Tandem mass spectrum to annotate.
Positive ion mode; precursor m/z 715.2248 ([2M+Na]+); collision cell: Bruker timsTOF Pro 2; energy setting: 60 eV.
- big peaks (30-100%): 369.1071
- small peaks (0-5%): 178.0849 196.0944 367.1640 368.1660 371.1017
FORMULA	C12H21F3N2O4S
SMILES	C1C(C(F)(F)F)C(S(=O)(=O)N(C)C)CN1C(=O)COC(C)C
